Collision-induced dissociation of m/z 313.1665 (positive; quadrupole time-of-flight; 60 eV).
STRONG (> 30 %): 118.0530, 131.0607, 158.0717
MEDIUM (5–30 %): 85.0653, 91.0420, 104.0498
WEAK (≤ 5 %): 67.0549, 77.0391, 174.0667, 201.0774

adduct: [M+H]+
formula: C17H20N4O2
name: 1-{[5-(1-ethoxycyclopentyl)-1,2,4-oxadiazol-3-yl]methyl}-1H-1,3-benzodiazole
smiles: C1CCC(OCC)(c2nc(Cn3cnc4ccccc43)no2)C1
